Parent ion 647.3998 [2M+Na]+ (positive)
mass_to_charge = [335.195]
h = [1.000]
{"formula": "C16H28N2O4", "instrument": "Bruker timsTOF Pro 2", "collision_energy": "40 eV", "ccs": "249.8"}
